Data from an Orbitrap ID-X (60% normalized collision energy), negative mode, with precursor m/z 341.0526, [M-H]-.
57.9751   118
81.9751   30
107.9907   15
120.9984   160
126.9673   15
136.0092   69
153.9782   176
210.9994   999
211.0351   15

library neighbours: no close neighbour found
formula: C16H14N4OS2
rdbe: 12
groups: thioether; benzene ring; thiophene; imidazole; pyrimidine
smiles: Cc1cc2c(=O)n(C)c(SCc3nc4ccccc4[nH]3)nc2s1
